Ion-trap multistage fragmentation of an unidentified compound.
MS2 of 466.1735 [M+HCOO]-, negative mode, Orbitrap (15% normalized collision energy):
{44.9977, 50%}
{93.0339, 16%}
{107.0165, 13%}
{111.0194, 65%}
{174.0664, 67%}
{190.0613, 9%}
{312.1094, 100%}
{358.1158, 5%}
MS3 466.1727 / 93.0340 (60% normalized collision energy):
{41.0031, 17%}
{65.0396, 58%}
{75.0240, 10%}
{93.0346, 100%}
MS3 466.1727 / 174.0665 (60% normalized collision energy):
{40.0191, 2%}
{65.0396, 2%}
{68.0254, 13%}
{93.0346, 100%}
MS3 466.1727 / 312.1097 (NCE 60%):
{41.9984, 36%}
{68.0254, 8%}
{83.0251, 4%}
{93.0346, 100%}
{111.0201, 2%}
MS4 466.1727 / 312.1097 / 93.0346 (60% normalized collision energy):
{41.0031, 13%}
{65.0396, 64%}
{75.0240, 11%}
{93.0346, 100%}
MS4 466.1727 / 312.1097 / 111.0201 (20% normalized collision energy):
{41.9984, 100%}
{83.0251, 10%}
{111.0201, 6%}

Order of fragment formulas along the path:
C23H24N5O6-, minus C17H19N5O5 gives C6H5O-
C23H24N5O6-, minus C14H16N2O5 gives C9H8N3O-
C23H24N5O6-, minus C8H10O3 gives C15H14N5O3-, minus C9H9N5O2 gives C6H5O-
C23H24N5O6-, minus C8H10O3 gives C15H14N5O3-, minus C11H11N3O gives C4H3N2O2-
Write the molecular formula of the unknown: C22H23N5O4. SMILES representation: c1cccc(OCc2cn(C3CN(C(=O)CNC(=O)OCc4ccccc4)C3)nn2)c1.
